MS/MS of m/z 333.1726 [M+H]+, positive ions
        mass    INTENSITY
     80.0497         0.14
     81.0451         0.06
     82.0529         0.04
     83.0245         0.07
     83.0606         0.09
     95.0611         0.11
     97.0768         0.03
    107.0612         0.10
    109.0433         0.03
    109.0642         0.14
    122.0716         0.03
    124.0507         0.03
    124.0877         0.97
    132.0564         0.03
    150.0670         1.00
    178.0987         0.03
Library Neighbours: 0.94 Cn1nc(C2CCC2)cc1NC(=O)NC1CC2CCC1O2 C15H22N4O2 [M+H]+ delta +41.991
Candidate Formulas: C17H21FN4O2 (+1.4 ppm), C20H20N4O (+4.9 ppm), C17H24N4OS (-5.3 ppm), C12H24N6O3S (+6.8 ppm), C14H25FN4O2S (-8.7 ppm); 40 CHNOPSFCl formulas within 10 ppm
Formula: C17H21FN4O2
Fragments: 122.0716 C6H8N3+; 109.0642 C7H9O+; 109.0433 C7H6F+; 83.0606 C4H7N2+; 82.0529 C4H6N2+; 81.0451 C4H5N2+
Smiles: COc1cc(F)cc(CNC(=O)Nc2cc(C3CCC3)nn2C)c1
Name: 3-(3-cyclobutyl-1-methyl-1H-pyrazol-5-yl)-1-[(3-fluoro-5-methoxyphenyl)methyl]urea
Instrument: Bruker timsTOF Pro 2
Collision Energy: 60 eV
Ccs: 185.2
